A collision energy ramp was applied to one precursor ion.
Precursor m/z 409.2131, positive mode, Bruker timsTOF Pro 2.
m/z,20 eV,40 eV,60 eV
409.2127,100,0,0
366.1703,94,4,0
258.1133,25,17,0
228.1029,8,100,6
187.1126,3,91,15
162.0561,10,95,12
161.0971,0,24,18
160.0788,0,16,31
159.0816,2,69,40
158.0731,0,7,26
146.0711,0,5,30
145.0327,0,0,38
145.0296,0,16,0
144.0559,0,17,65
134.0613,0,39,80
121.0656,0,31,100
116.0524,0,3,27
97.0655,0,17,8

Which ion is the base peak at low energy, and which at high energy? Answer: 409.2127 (C24H29N2O4+) and 121.0656 (C8H9O+), respectively.
Adduct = [M+H]+
Fragments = 366.1703 C22H24NO4+, 258.1133 C15H16NO3+, 228.1029 C14H14NO2+, 187.1126 C13H15O+, 162.0561 C9H8NO2+, 161.0971 C11H13O+, 159.0816 C11H11O+, 158.0731 C11H10O+
Formula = C24H28N2O4
Smiles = COc1ccc(C2(CNC(=O)C3CN(C)C(=O)c4ccccc43)CCOCC2)cc1
Name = N-{[4-(4-methoxyphenyl)oxan-4-yl]methyl}-2-methyl-1-oxo-1,2,3,4-tetrahydroisoquinoline-4-carboxamide
